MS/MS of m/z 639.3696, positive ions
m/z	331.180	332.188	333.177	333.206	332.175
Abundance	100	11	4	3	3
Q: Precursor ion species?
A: [2M+Na]+
Q: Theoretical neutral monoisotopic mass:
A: 308.1900
Q: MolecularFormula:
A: C17H25FN2O2
Q: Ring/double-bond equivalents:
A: 6
Q: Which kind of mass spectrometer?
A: Bruker timsTOF Pro 2
Q: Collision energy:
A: 20 eV
Q: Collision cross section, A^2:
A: 243.8
